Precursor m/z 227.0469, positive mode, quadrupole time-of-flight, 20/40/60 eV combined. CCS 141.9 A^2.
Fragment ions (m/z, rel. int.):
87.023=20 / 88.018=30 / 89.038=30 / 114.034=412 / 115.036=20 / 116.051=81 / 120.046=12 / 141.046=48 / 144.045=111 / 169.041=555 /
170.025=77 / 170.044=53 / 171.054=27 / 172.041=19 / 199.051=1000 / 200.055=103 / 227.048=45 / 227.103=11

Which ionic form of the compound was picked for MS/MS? [M+H-NH3]+. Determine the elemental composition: C12H9N3O3. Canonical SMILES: NC(=O)Cn1cnc2c(oc3ccccc32)c1=O.
